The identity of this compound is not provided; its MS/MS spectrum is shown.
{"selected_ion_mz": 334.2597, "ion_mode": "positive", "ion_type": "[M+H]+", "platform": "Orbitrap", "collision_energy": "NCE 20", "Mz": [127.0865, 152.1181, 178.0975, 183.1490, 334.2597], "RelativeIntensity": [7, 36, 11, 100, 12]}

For [M+H]+ the neutral molecule weighs 334.2597 - 1.0073 = 333.2524.
The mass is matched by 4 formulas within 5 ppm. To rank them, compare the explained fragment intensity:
C18H31N5O -1.3 ppm, 100%
C15H32FN5O2 -4.7 ppm, 69%
C18H39NS2 +0.1 ppm, 0%
C17H35NO5 +2.7 ppm, 0%
Scoring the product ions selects C18H31N5O (mass error -1.3 ppm, RDBE 6).
Major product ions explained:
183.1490 C10H19N2O+, loss of C8H13N3
178.0975 C9H12N3O+, loss of C9H20N2
152.1181 C8H14N3+, loss of C10H18N2O
127.0865 C6H11N2O+, loss of C12H21N3
Cleavage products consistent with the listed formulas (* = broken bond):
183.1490 *C(=O)NC1CCN(C(C)(C)C)CC1
178.0975 *C(=O)NCc1cccc(N(C)C)n1
152.1181 *NCc1cccc(N(C)C)n1
127.0865 *C(=O)NC1CCN(*)CC1
Structure: CN(C)c1cccc(CNC(=O)NC2CCN(C(C)(C)C)CC2)n1 (C18H31N5O).
